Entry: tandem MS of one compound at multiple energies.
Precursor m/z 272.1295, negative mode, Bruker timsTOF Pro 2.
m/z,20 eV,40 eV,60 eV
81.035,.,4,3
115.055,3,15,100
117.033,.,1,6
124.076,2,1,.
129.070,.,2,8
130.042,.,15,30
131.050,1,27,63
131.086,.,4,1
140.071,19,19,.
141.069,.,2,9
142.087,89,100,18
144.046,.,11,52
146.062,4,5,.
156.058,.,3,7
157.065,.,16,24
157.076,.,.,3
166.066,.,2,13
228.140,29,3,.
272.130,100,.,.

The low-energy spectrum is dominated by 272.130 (C16H18NO3-), the high-energy spectrum by 115.055 (C9H7-).
- What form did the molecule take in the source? [M-H]-
- Give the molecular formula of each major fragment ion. 228.140 C15H18NO-, 166.066 C12H8N-, 157.065 C11H9O-, 144.046 C9H6NO-, 142.087 C7H12NO2-, 140.071 C7H10NO2-, 131.050 C9H7O-, 130.042 C9H6O-
- What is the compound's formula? C16H19NO3
- SMILES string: CC1CC(C(=O)O)CCN1C(=O)C1Cc2ccccc21
- Proper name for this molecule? rac-(2R,4R)-1-{bicyclo[4.2.0]octa-1,3,5-triene-7-carbonyl}-2-methylpiperidine-4-carboxylic acid
